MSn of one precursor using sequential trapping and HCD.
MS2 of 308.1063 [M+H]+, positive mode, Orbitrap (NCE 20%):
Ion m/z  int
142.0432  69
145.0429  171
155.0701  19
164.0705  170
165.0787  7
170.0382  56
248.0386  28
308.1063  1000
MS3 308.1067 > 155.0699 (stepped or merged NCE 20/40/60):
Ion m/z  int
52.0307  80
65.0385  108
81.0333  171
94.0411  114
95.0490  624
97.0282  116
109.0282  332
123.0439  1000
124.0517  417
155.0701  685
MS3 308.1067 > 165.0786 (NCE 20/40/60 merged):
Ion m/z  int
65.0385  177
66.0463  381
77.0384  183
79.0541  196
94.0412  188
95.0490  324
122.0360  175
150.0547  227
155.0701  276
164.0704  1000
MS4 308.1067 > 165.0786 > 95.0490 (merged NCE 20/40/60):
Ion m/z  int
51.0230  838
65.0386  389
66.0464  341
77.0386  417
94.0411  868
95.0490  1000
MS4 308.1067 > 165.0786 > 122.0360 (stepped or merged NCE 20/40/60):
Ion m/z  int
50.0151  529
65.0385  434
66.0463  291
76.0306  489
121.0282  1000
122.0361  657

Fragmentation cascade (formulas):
C14H18N3O3S+ -(C5H7N2OS)-> C9H11NO2+ -(C3H4NO)-> C6H7O+
C14H18N3O3S+ -(C5H7N2OS)-> C9H11NO2+ -(C2H5N)-> C7H6O2+
Formula	C14H17N3O3S
Smiles	COc1ccc(C=NNC2=NC(=O)C(C)(C)S2)cc1OC
